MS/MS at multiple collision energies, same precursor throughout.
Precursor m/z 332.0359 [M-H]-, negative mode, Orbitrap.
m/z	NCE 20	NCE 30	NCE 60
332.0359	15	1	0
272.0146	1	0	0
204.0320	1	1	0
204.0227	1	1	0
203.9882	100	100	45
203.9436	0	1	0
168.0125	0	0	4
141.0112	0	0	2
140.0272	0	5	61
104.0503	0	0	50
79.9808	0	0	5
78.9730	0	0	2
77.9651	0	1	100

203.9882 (C7H7ClNO2S-) is most intense at low collision energy but is overtaken by 77.9651 (NO2S-) at high collision energy.
Give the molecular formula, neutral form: C13H16ClNO5S. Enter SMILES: Cc1ccc(Cl)c(S(=O)(=O)NC2(CC(=O)O)CCOC2)c1.
